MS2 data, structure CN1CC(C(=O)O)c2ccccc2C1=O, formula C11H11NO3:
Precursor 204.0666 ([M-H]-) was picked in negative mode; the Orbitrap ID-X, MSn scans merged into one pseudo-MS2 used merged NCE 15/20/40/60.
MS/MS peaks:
major: m/z 160.0765
moderate: m/z 103.0552; 115.0426; 158.0608
minor: m/z 41.9983; 128.0504; 143.0374; 159.0322
